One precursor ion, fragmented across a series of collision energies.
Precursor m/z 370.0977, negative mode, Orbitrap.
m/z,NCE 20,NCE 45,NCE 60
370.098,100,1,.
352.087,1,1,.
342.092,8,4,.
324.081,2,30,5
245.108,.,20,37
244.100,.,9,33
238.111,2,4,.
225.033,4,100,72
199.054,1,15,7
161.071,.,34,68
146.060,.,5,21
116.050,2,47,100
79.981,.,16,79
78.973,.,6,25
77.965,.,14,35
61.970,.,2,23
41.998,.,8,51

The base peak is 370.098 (C17H16N5O3S-) when the collision energy is low and 116.050 (C8H6N-) when it is high.
Question: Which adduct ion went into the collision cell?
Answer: [M-H]-
Question: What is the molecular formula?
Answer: C17H17N5O3S
Question: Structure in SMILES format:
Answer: Cc1cc(S(N)(=O)=O)cc(NC(=O)c2cccc(-n3ccnn3)c2)c1C
